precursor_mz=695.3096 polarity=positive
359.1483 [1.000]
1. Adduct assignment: [2M+Na]+
2. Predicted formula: C19H20N4O2
3. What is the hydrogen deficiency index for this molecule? 12
4. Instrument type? Bruker timsTOF Pro 2
5. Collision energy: 20/40/60 eV combined
6. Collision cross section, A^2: 264.0
